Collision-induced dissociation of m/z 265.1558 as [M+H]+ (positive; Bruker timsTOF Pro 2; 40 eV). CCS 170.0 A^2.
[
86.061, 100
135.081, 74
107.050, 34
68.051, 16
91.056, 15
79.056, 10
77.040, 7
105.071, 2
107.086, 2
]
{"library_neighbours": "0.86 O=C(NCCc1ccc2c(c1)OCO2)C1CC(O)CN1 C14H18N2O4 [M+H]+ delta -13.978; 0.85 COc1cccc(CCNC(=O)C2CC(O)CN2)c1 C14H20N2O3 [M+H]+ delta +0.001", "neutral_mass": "264.1474", "formula": "C14H20N2O3", "fragments": "135.081 C9H11O+, 107.050 C7H7O+, 91.056 C7H7+, 86.061 C4H8NO+, 68.051 C4H6N+", "diagnostic_ions": "91.056 = benzyl/tropylium, 77.040 = phenyl", "smiles": "c1c(CNC(=O)C2CC(O)CN2)cccc1OCC"}
